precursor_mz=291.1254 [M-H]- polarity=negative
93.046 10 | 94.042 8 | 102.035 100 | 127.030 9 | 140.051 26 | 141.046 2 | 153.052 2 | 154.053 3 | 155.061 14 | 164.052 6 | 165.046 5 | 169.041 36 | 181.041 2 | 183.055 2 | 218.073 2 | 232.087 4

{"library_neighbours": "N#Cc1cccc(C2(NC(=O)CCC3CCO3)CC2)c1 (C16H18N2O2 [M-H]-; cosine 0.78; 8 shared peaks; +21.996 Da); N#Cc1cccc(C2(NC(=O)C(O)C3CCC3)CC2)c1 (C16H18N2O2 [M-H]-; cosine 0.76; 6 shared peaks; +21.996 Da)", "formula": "C17H16N4O", "rdbe": "12", "smiles": "n1ccnc(CCC(=O)NC2(c3cccc(C#N)c3)CC2)c1", "instrument": "Bruker timsTOF Pro 2", "collision_energy": "60 eV", "ccs": "171.9"}
